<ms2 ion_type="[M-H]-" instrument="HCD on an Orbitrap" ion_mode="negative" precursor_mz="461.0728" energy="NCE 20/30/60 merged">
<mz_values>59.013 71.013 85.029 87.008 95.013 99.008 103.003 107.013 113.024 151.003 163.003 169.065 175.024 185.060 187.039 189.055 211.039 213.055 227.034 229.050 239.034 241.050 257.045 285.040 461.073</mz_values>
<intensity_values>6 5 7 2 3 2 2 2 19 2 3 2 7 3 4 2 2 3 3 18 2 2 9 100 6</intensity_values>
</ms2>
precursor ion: C21H17O12-
fragments: 285.040 C15H9O6-, 257.045 C14H9O5-, 175.024 C6H7O6-, 113.024 C5H5O3-, 85.029 C4H5O2-, 71.013 C3H3O2-, 59.013 C2H3O2-
formula: C21H18O12
smiles: O=C(O)C1OC(Oc2c(-c3ccc(O)cc3)oc3cc(O)cc(O)c3c2=O)C(O)C(O)C1O
name: Kaempferol 3-O-glucuronide
reported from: Centella asiatica, Phaseolus vulgaris, Foeniculum vulgare and 11 more
